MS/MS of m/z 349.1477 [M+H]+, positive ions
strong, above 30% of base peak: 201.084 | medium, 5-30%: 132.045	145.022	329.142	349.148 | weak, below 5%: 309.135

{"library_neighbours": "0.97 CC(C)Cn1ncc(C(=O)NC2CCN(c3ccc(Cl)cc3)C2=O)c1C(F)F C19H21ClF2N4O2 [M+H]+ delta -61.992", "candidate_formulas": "C8H20F3N8O2P (+1.5 ppm), C17H18F2N4O2 (+1.8 ppm), C12H19ClF2N8 (+4.3 ppm), C15H24O9 (-4.6 ppm), C13H25N4O3PS (+5.5 ppm); 74 CHNOPSFCl formulas within 10 ppm", "formula": "C17H18F2N4O2", "fragments": "329.142 C17H18FN4O2+; 201.084 C9H11F2N2O+; 145.022 C5H3F2N2O+", "smiles": "c1nn(CC(C)C)c(C(F)F)c1C(=O)NCc1nc2ccccc2o1", "instrument": "Bruker timsTOF Pro 2", "collision_energy": "20 eV", "ccs": "182.8"}
